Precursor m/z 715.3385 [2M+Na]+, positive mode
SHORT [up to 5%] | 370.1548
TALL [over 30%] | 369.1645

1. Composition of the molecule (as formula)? C16H22N6O3
2. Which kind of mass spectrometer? Bruker timsTOF Pro 2
3. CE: 20 eV
4. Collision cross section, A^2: 249.7
